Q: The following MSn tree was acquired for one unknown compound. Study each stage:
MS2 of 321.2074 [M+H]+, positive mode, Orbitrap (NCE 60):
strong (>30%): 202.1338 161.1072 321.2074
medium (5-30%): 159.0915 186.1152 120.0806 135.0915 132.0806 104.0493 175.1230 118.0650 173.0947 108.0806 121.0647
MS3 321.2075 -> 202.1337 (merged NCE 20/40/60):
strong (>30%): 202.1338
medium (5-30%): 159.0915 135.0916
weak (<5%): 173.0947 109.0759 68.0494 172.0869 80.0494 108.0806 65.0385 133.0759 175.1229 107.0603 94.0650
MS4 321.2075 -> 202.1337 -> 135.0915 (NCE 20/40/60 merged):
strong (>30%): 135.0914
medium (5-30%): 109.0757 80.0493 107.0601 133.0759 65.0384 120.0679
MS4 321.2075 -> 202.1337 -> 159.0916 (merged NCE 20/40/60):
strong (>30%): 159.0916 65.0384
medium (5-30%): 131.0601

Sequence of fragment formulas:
C20H25N4+ -(C8H9N)-> C12H16N3+ -(C4H5N)-> C8H11N2+
C20H25N4+ -(C8H9N)-> C12H16N3+ -(C2H5N)-> C10H11N2+
MolecularFormula:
C20H24N4
SMILES:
c1ccc(N2CCN(c3nc(C4CC4)nc4c3CCC4)CC2)cc1
